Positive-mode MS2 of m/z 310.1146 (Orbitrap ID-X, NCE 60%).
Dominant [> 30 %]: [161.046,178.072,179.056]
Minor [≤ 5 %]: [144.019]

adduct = [M+H]+
neutral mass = 309.1073
fragments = 178.072 C7H8N5O+, 161.046 C7H5N4O+, 144.019 C7H2N3O+
formula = C12H15N5O5
smiles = C(O)C1OC(n2cc(C(N)=O)c3c(N)ncnc32)C(O)C1O
name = sangivamycin
